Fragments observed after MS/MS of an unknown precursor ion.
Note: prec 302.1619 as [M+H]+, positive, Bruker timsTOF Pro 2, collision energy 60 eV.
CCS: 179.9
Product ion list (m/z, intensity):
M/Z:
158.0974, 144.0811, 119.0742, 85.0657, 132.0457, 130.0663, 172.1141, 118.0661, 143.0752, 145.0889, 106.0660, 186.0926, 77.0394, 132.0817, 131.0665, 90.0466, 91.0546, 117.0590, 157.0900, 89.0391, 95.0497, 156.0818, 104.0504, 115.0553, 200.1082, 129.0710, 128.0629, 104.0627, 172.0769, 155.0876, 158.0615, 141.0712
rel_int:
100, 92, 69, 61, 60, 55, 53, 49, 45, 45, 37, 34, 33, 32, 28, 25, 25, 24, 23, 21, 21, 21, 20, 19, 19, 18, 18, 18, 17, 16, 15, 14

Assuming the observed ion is [M+H]+, M is 302.1619 - 1.0073 = 301.1546 Da.
Formula: C15H19N5O2, +2.5 ppm, RDBE 9 (one of 22 candidates at 10 ppm).
So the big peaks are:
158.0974 C11H12N+, loss of C4H8N4O2
144.0811 C10H10N+, loss of C5H10N4O2
132.0457 C8H6NO+, loss of C7H14N4O
130.0663 C9H8N+, loss of C6H12N4O2
85.0657 C5H9O+, loss of C10H11N5O
Matched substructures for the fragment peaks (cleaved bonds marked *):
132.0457 *Cc1ccc(NC(*)=O)cc1
85.0657 *OCCC1(*)CC1
Answer: C15H19N5O2, COCCC1(C(=O)Nc2ccc(Cc3nnn[nH]3)cc2)CC1
